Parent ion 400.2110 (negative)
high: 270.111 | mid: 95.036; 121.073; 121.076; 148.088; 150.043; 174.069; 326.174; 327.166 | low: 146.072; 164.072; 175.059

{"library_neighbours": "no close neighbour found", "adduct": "[M+HCOO]-", "candidate_formulas": "C18H25N7O (+2.1 ppm), C20H31F2NS (-4.9 ppm), C16H35FNO2PS (+5.0 ppm); 33 CHNOPSFCl formulas within 10 ppm", "formula": "C18H25N7O", "smiles": "CC1(C)CN(C(=O)c2nc3n(n2)CCCN3)C1c1nccn1CC1CC1", "instrument": "Bruker timsTOF Pro 2", "collision_energy": "60 eV", "ccs": "194.8"}
